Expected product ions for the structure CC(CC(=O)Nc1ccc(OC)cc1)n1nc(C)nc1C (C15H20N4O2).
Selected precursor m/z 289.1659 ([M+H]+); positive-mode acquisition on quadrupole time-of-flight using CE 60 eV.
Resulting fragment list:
77.039 <34> "C6H5+", 79.042 <31> "C5H5N+", 93.057 <24> "C6H7N+"
95.049 <364> "C6H7O+", 98.071 <418> "C4H8N3+", 107.037 <43>
122.060 <1000> "C7H8NO+"
Ion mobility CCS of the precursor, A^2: 173.5
